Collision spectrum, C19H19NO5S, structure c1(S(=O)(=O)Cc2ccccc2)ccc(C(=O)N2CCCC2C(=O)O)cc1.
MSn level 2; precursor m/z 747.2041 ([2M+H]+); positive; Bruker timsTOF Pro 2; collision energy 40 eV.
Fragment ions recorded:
91.055|8% [C7H7+];259.043|37% [C14H11O3S+];266.047|5% [C12H12NO4S+];328.100|41% [C18H18NO3S+];374.106|100% [C19H20NO5S+]
